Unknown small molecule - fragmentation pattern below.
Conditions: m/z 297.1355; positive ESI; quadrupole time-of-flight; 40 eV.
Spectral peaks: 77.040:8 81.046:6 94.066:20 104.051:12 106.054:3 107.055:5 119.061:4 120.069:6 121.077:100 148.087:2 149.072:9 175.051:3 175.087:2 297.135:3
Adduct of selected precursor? [M+H]+. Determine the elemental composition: C16H16N4O2. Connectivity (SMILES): COc1cccc(-c2noc(C3CCn4cncc4C3)n2)c1.
